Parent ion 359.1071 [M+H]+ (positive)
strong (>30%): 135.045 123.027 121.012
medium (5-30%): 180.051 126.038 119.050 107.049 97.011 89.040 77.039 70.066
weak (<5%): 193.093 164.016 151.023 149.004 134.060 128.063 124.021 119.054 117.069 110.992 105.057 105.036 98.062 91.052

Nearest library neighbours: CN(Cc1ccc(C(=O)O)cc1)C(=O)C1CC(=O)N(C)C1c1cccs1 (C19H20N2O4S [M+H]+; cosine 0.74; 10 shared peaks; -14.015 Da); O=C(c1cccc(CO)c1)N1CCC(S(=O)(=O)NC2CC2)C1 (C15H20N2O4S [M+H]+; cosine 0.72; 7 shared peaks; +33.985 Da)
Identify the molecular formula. C18H18N2O4S
What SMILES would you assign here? CN1C(=O)CC(C(=O)NCc2cccc(C(=O)O)c2)C1c1cccs1
Instrument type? Bruker timsTOF Pro 2
Energy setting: 60 eV
Collision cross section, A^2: 176.7
